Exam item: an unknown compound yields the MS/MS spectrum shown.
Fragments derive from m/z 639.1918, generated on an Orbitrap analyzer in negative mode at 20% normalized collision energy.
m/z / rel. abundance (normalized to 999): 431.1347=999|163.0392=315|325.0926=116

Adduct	[M+HCOO]-
Neutral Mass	594.1949
Precursor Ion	C29H35O16-
Diagnostic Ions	163.0392 = coumarate
Formula	C28H34O14
Name	Shancigusin I
Smiles	O=C(C=Cc1ccc(OC2OC(CO)C(O)C(O)C2O)cc1)OCc1ccc(OC2OC(CO)C(O)C(O)C2O)cc1
